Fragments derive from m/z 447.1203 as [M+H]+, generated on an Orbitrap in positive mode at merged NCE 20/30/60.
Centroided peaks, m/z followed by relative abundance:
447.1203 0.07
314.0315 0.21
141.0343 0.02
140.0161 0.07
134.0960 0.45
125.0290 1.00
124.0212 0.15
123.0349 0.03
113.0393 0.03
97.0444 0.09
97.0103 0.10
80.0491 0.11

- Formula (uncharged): C22H23FN2O3S2
- what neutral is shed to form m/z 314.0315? C9H11N
- Enter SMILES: COc1ccc(F)cc1S(=O)(=O)NCC(c1cccs1)N1CCc2ccccc2C1
